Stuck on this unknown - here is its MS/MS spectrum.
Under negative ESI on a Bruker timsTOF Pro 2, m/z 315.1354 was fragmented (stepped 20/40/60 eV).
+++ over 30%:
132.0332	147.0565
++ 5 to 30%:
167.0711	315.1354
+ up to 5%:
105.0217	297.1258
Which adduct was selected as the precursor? [M-H]-
Monoisotopic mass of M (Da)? 316.1423
PRECURSOR_FORMULA: C17H19N2O4-
Assign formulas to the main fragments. 167.0711 C9H11O3-; 147.0565 C8H7N2O-; 132.0332 C7H4N2O-
Interpret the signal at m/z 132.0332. C7H4N2O-
The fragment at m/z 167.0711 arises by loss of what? C8H8N2O
Identify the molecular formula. C17H20N2O4
Anyone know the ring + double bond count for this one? 9
functional_groups: carboxylic acid; amide; methoxy; nitrile; benzene ring
Name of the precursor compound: 1-{[(5-cyano-2-methoxyphenyl)carbamoyl]methyl}cyclohexane-1-carboxylic acid
Proposed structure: COc1ccc(C#N)cc1NC(=O)CC1(C(=O)O)CCCCC1
